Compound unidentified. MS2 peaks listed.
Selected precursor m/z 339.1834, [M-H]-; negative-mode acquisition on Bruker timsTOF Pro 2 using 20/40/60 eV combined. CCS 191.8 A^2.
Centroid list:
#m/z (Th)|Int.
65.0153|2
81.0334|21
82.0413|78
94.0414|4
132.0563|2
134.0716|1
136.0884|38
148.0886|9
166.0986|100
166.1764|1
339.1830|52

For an [M-H]- ion, the uncharged species has mass 339.1834 + 1.0073 = 340.1907 Da.
37 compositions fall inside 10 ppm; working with C19H24N4O2 (+2.2 ppm; RDBE 10).
Formulas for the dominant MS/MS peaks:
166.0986 C8H12N3O-, loss of C11H11NO
148.0886 C8H10N3-, loss of C11H13NO2
136.0884 C7H10N3-, loss of C12H13NO2
94.0414 C4H4N3-, loss of C15H19NO2
82.0413 C3H4N3-, loss of C16H19NO2
For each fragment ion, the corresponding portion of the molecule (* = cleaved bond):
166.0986 *Nc1ccnn1CC1CCOC1
94.0414 *Cn1nccc1N*
82.0413 *Nc1ccnn1*
Our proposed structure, c1cc(C2CC2)ccc1CNC(=O)Nc1ccnn1CC1CCOC1, matches the formula C19H24N4O2.
